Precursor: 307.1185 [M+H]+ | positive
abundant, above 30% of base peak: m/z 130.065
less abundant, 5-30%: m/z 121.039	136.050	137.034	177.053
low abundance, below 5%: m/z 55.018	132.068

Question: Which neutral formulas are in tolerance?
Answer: C13H19FO7 (-0.8 ppm), C17H14N4O2 (-1.5 ppm), C12H17F3N4S (-4.5 ppm); 24 CHNOPSFCl formulas within 5 ppm
Question: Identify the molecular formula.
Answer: C17H14N4O2
Question: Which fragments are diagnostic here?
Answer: 130.065 = indolylmethyl (quinolinium)
Question: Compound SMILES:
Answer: O=c1ccc(-c2noc(CCc3c[nH]c4ccccc34)n2)c[nH]1
Question: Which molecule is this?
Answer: 5-{5-[2-(1H-INDOL-3-YL)ETHYL]-1,2,4-OXADIAZOL-3-YL}-1,2-DIHYDROPYRIDIN-2-ONE
Question: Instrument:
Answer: Orbitrap ID-X
Question: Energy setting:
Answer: NCE 60
